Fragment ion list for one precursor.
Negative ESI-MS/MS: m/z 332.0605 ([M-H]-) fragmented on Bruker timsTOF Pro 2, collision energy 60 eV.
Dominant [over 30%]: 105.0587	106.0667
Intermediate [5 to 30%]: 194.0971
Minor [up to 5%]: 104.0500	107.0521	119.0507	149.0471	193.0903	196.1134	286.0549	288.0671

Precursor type [M-H]-; M(neutral) = 332.0605 + 1.0073 = 333.0678 Da.
10 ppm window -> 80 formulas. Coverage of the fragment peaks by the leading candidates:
C13H16FNO6S -1.4 ppm, 99%
C11H14Cl2FN7 +1.8 ppm, 99%
C16H15NO5S +2.1 ppm, 100%
C17H17ClNO2P -2.3 ppm, 99%
Fragment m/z 288.0671 (C15H14NO3S-) is derivable from C16H15NO5S only; C11H14Cl2FN7 lacks the atoms for it.
Best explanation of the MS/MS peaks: C16H15NO5S (+2.1 ppm, RDBE 10).
What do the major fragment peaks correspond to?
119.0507 C8H7O-, loss of C8H7NO4S
106.0667 C7H8N-, loss of C9H6O5S
105.0587 C7H7N-, loss of C9H7O5S
Product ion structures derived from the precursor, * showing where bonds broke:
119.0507 *c1ccc2c(c1)COC2
106.0667 *Nc1ccc(*)c(C)c1
105.0587 *Nc1ccc(*)c(C)c1
Confirmed: Cc1cc(NS(=O)(=O)c2ccc3c(c2)COC3)ccc1C(=O)O (C16H15NO5S).
